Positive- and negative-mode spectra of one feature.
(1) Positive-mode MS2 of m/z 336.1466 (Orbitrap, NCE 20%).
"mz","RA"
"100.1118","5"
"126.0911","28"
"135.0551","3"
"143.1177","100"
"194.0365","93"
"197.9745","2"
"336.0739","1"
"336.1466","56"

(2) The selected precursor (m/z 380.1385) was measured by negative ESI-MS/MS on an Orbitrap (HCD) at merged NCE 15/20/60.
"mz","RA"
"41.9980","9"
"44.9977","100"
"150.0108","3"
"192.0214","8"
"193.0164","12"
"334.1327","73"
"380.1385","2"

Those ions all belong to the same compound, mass 335.1393 from 336.1466 as [M+H]+; 335.1403 from 380.1385 as [M+HCOO]-.
{"formula": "C17H22ClN3O2", "fragments": "from the [M+HCOO]- precursor, 334.1327 C17H21ClN3O2-; 192.0214 C10H7ClNO-; 41.9980 CNO-", "smiles": "C1CCN(C(=O)NC2CC(=O)N(c3ccc(Cl)cc3)C2)CC1C"}
